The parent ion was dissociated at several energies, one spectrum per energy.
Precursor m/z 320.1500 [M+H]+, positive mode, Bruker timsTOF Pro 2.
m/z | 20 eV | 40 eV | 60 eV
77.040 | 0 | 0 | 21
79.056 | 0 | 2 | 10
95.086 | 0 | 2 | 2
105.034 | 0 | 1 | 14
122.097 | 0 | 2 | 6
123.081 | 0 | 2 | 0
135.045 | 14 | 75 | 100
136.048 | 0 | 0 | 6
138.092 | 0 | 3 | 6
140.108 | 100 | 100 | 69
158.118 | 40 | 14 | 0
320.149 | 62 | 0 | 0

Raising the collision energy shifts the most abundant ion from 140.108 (C8H14NO+) to 135.045 (C8H7O2+).
- Label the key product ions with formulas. 158.118 C8H16NO2+, 140.108 C8H14NO+, 135.045 C8H7O2+, 105.034 C7H5O+, 79.056 C6H7+, 77.040 C6H5+
- What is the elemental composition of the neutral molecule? C17H21NO5
- Putative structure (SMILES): O=C(O)CCC1CCCCN1C(=O)Cc1ccc2c(c1)OCO2
